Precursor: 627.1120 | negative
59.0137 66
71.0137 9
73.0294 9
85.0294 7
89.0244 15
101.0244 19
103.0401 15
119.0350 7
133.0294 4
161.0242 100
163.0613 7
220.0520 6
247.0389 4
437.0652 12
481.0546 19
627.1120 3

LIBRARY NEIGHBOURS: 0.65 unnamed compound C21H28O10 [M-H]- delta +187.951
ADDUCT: [M-H]-
NEUTRAL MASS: 628.1217
CANDIDATE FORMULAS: C33H26ClFN4O2S2 (+3.7 ppm), C33H24O13 (-3.8 ppm), C18H21F4N10O9P (+4.1 ppm); 587 CHNOPSFCl formulas within 5 ppm
FORMULA: C33H24O13
PRECURSOR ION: C33H23O13-
FRAGMENTS: 481.0546 C27H13O9-, 161.0242 C9H5O3-, 101.0244 C4H5O3-, 89.0244 C3H5O3-, 59.0137 C2H3O2-
NAME: Edgeworoside A
SMILES: CC1OC(Oc2ccc3ccc(=O)oc3c2-c2c(O)ccc3cc(Oc4ccc5ccc(=O)oc5c4)c(=O)oc23)C(O)C(O)C1O
MAIN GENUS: Edgeworthia
INSTRUMENT: Orbitrap ID-X
COLLISION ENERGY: merged NCE 20/30/60
